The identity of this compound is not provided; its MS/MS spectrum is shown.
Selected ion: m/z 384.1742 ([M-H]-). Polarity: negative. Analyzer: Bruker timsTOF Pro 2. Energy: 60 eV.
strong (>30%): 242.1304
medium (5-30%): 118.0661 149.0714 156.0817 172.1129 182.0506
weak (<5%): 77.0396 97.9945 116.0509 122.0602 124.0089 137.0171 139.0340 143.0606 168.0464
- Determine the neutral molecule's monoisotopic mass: 385.1824
- What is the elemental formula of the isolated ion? C21H26N3O2S-
- Fragment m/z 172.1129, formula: C12H14N-
- Neutral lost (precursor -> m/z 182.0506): C13H16NO
- What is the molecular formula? C21H27N3O2S
- Unsaturation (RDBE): 10
- Identify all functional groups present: urea; benzene ring; pyrrolidine; thiazole
- Translate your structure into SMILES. CC1(C)CC(c2ccccc2)N(C(=O)Nc2ncc(C3CCOCC3)s2)C1
